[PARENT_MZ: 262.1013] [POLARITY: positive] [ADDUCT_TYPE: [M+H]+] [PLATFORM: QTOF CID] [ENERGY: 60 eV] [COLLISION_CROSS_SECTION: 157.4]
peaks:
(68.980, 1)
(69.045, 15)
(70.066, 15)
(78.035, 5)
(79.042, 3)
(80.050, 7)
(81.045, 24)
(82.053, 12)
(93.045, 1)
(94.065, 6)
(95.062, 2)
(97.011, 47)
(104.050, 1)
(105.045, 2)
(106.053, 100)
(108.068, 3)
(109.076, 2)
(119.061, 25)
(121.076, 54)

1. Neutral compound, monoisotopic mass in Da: 261.0936
2. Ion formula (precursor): C13H16N3OS+
3. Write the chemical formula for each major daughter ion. 121.076 C7H9N2+, 119.061 C7H7N2+, 106.053 C6H6N2+, 97.011 C5H5S+, 82.053 C4H6N2+, 81.045 C4H5N2+, 70.066 C4H8N+, 69.045 C3H5N2+
4. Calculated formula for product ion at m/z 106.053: C6H6N2+
5. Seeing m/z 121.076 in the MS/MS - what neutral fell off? C6H7NOS
6. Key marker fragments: 70.066 = pyrrolinium (proline/pyrrolidine immonium)
7. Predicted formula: C13H15N3OS
8. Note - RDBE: 8
9. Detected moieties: amide; pyrrolidine; thiophene; imidazole
10. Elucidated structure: O=C(Cc1cccs1)N1CCCC1c1ncc[nH]1
